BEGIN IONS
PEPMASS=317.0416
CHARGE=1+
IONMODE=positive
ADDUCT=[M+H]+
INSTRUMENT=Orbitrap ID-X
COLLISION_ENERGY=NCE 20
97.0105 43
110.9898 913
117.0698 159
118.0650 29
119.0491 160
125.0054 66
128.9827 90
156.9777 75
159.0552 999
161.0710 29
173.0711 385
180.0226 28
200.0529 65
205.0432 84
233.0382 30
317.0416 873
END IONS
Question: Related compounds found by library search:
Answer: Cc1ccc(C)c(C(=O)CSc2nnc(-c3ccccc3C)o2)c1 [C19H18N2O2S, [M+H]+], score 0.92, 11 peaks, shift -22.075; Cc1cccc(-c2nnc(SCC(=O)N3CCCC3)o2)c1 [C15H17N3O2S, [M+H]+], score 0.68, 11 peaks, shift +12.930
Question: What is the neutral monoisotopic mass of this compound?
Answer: 316.0340
Question: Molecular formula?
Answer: C15H12N2O2S2
Question: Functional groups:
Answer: ketone; thioether; benzene ring; thiophene
Question: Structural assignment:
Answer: Cc1cccc(-c2nnc(SCC(=O)c3cccs3)o2)c1
Question: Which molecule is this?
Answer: 2-{[5-(3-methylphenyl)-1,3,4-oxadiazol-2-yl]sulfanyl}-1-(2-thienyl)ethanone
